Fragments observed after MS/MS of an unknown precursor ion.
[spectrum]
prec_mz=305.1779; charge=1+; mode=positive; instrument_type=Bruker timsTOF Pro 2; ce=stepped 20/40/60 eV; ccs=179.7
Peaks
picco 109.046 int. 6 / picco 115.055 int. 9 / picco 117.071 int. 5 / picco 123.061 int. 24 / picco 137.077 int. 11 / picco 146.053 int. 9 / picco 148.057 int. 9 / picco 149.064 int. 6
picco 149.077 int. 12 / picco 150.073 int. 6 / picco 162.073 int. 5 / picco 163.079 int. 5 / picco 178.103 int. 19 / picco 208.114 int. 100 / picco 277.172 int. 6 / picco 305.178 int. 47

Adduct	[M+H]+
Formula	C16H21FN4O
Smiles	CCn1nncc1CN1CCOC(c2ccc(F)c(C)c2)C1
